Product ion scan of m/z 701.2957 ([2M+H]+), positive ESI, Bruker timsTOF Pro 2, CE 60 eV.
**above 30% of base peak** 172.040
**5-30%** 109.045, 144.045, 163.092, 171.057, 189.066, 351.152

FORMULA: C21H19FN2O2
PRECURSOR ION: C42H39F2N4O4+
FRAGMENTS: 189.066 C10H9N2O2+
SMILES: O=C(NC1CCC(c2ccc(F)cc2)C1)c1cc2ccccc2c(=O)[nH]1
